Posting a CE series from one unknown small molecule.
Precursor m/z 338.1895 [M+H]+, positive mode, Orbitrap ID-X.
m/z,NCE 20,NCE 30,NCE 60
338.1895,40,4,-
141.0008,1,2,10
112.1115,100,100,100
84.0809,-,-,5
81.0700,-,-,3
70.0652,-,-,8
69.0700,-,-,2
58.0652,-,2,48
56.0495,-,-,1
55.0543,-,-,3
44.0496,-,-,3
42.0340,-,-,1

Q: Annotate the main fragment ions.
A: 141.0008 C6H5O2S+; 112.1115 C7H14N+; 58.0652 C3H8N+
Q: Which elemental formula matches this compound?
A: C17H27N3O2S
Q: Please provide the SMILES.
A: c1cc(OC)c(C(=O)N2CCN(CC3CCCCN3C)CC2)s1
